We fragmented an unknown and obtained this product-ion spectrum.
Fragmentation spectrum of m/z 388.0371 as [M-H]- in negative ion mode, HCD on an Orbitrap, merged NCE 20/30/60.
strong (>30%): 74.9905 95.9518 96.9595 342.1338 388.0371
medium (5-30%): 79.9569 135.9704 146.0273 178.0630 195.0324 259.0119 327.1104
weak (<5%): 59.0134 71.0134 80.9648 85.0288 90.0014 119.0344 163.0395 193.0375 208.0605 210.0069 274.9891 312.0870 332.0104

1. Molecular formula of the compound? C11H19NO10S2
2. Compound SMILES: C=CC(O)CC(=NOS(=O)(=O)O)SC1OC(CO)C(O)C(O)C1O
3. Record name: Progoitrin
